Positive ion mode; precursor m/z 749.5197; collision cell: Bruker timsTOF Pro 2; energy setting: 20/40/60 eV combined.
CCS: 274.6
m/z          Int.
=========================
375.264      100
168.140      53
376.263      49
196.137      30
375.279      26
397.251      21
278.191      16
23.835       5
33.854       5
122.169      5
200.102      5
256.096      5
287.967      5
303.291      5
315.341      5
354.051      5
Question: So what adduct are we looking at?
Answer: [2M+H]+
Question: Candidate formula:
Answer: C22H34N2O3
Question: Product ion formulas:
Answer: 375.264 C22H35N2O3+, 256.096 C15H14NO3+, 168.140 C10H18NO+
Question: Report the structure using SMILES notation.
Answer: COc1ccc(C(C)(C)CNC(=O)C2CCCN2C(=O)CC(C)(C)C)cc1
